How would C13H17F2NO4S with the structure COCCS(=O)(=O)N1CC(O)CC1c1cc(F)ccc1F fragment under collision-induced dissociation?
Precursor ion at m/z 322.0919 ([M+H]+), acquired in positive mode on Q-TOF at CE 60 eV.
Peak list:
115.0555 5
127.0361 18 C7H5F2+
133.0458 97
134.0529 100 C9H7F+
145.0458 11
151.0363 7 C9H5F2+
153.0514 7 C9H7F2+
160.0563 10
161.0642 9
162.0718 14 C10H9FN+
164.0439 22 C10H6F2+
165.0516 7 C10H7F2+
166.0467 9 C9H6F2N+
170.0536 5 C9H8F2O+
179.0548 4
180.0629 32 C10H8F2N+
CCS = 160.1
